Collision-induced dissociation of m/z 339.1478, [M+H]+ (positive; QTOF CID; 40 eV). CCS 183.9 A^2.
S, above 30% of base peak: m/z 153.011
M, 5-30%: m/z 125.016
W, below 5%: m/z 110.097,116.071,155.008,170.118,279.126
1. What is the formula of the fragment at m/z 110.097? C7H12N+
2. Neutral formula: C17H23ClN2O3
3. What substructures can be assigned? ester; amide; methoxy; tertiary amine; benzene ring; piperidine; aryl chloride
4. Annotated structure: COC(=O)CN1CCCC(CNC(=O)c2ccc(C)cc2Cl)C1
